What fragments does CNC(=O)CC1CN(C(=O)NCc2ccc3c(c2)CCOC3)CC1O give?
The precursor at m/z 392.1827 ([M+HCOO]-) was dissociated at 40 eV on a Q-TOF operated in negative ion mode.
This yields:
127.088 = 4 "C6H11N2O-"
139.088 = 40 "C7H11N2O-"
153.065 = 2 "C7H9N2O2-"
155.082 = 14 "C7H11N2O2-"
157.098 = 100 "C7H13N2O2-"
